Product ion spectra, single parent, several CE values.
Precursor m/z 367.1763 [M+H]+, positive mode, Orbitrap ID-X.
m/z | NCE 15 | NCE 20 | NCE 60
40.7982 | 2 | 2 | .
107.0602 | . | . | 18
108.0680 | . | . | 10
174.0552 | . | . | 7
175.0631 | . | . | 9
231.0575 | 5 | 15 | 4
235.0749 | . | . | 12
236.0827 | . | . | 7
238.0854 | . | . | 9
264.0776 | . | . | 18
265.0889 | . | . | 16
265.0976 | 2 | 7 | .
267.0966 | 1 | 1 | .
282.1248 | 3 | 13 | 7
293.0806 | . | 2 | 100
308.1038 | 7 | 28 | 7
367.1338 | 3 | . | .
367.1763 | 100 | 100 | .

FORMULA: C20H22N4O3
CLASS: Diazanaphthalenes / Benzodiazines
SMILES: CCCNC(=O)N1N=C(c2ccc(N)cc2)c2cc3c(cc2C1C)OCO3
